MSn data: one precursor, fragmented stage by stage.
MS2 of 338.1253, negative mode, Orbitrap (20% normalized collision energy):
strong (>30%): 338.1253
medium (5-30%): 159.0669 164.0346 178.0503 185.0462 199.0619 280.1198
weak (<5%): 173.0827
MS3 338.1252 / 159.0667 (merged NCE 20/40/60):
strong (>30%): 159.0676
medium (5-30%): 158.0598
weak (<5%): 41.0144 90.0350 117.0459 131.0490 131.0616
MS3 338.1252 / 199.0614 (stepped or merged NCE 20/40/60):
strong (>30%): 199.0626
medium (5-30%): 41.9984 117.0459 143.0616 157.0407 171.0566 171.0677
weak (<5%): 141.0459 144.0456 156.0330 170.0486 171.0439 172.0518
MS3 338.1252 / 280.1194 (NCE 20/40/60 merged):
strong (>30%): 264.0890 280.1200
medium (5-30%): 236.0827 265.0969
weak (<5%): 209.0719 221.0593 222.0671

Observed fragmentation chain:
C17H16N5O3-, minus C9H9NO3 gives C8H7N4-
C17H16N5O3-, minus C7H9NO2 gives C10H7N4O-
C17H16N5O3-, minus C2H2O2 gives C15H14N5O-
ADDUCT	[M-H]-
FORMULA	C17H17N5O3
SMILES	Cc1cc(=O)c(OC)cn1CC(=O)Nc1cccc(-c2ncn[nH]2)c1
